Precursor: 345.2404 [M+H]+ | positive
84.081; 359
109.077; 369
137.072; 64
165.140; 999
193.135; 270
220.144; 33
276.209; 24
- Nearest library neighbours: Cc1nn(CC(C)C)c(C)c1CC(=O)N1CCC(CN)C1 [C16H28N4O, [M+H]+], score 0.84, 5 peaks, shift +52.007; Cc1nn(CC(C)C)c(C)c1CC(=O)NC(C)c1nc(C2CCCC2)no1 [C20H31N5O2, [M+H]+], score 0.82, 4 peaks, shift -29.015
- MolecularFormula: C18H28N6O
- Which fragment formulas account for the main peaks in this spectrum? 193.135 C11H17N2O+, 165.140 C10H17N2+, 137.072 C7H9N2O+, 109.077 C6H9N2+, 84.081 C5H10N+
- Hallmark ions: 84.081 = tetrahydropyridinium (piperidine type)
- Structure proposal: Cc1nn(CC(C)C)c(C)c1CC(=O)N1CCCC(n2cncn2)C1
- Molecule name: 2-[3,5-dimethyl-1-(2-methylpropyl)-1H-pyrazol-4-yl]-1-[3-(1H-1,2,4-triazol-1-yl)piperidin-1-yl]ethan-1-one
- Instrument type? Bruker timsTOF Pro 2
- CE: 40 eV
- CCS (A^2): 185.7
